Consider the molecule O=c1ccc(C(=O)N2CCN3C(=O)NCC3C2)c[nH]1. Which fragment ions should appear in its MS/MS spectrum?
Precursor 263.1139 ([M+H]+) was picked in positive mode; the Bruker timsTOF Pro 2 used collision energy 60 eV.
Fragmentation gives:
strong (>30%): 94.0296 [C5H4NO+] 122.0241 [C6H4NO2+]
medium (5-30%): 79.0186 [C5H3O+] 99.0551 [C4H7N2O+] 142.0975 [C6H12N3O+]
weak (<5%): 66.0340 [C4H4N+] 69.0569 [C4H7N+] 78.0349 [C5H4N+] 78.0425 80.0495 [C5H6N+] 83.0605 [C4H7N2+] 93.0603 95.0141 97.0772 [C5H9N2+] 111.0563 [C5H7N2O+] 113.0729 [C5H9N2O+]
Ion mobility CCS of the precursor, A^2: 160.2
